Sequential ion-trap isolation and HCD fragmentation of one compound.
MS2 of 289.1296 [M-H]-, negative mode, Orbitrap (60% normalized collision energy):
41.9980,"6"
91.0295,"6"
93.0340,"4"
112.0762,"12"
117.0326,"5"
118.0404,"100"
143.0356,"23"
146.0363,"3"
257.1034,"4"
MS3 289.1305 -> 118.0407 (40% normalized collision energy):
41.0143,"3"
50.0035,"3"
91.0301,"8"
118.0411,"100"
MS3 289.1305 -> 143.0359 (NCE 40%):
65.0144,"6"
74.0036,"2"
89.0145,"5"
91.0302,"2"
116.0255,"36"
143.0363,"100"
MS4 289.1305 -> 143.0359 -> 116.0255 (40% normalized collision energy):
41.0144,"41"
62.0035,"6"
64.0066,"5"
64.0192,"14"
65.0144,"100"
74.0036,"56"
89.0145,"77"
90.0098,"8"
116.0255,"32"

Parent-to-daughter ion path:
C14H17N4O3- -(C8H13NO3)-> C6H4N3-
C14H17N4O3- -(C7H14O3)-> C7H3N4- -(CHN)-> C6H2N3-
- Deduce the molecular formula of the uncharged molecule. C14H18N4O3
- Report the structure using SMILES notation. COC(=O)C(C)(C)CCNC(=O)c1ccnc2nc[nH]c12
